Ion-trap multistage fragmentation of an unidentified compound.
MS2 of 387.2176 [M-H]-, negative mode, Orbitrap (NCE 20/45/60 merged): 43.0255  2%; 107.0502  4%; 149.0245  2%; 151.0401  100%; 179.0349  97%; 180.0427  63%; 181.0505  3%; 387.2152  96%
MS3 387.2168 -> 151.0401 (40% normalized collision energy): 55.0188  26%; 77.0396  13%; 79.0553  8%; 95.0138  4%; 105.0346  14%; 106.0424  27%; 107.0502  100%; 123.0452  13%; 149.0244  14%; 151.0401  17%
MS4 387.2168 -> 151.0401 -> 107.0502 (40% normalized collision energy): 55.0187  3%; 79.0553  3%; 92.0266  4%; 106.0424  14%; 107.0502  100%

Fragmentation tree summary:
C23H31O5- -(C15H24O2)-> C8H7O3- -(CO2)-> C7H7O-
{"formula": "C23H32O5", "smiles": "CC1CCC2C(=CCC(O)C2(C)C)C1(C)Cc1c(O)cc(CO)c(C=O)c1O", "name": "Myrothecisin D"}
